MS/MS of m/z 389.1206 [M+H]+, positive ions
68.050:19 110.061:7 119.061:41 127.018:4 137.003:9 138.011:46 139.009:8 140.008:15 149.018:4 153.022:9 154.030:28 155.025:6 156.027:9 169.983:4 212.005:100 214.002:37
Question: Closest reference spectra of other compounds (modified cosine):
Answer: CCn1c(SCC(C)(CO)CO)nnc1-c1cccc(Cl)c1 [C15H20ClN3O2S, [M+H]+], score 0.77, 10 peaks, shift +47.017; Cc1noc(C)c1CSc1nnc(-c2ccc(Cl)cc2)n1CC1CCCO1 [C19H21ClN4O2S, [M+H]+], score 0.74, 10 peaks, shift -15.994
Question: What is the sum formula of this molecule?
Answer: C19H21ClN4OS
Question: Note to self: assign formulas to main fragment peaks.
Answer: 212.005 C8H7ClN3S+, 149.018 C7H5N2S+, 119.061 C7H7N2+, 110.061 C6H8NO+, 68.050 C4H6N+
Question: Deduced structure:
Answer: Cc1noc(C)c1CSc1nnc(-c2ccccc2Cl)n1C1CCCC1
Question: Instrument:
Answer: Bruker timsTOF Pro 2
Question: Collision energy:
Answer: 60 eV
Question: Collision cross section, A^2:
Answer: 189.4
